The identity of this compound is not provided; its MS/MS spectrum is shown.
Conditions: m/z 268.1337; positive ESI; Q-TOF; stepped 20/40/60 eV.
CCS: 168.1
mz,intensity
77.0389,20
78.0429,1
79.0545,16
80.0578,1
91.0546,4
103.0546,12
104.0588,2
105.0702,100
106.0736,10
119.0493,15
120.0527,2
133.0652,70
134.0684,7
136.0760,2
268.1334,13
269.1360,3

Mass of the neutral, [M+H]+ basis: 268.1337 - 1.0073 = 267.1264 Da
16 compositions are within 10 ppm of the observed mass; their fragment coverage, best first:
C17H17NO2 +1.9 ppm, 90%
C14H18FNO3 -2.4 ppm, 90%
C10H14FN7O +7.6 ppm, 90%
C7H15F2N7O2 +3.3 ppm, 85%
Tie-break: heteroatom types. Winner C17H17NO2 (+1.9 ppm, RDBE 10); runner-up C14H18FNO3 needs more element kinds.
Subformula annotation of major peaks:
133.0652 C9H9O+, loss of C8H9NO
119.0493 C8H7O+, loss of C9H11NO
105.0702 C8H9+, loss of C9H9NO2
103.0546 C8H7+, loss of C9H11NO2
91.0546 C7H7+, loss of C10H11NO2; benzyl/tropylium
79.0545 C6H7+, loss of C11H11NO2
77.0389 C6H5+, loss of C11H13NO2; phenyl
The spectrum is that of N-[(1,3-dihydro-2-benzofuran-5-yl)methyl]-2-methylbenzamide, C17H17NO2, SMILES Cc1ccccc1C(=O)NCc1ccc2c(c1)COC2.
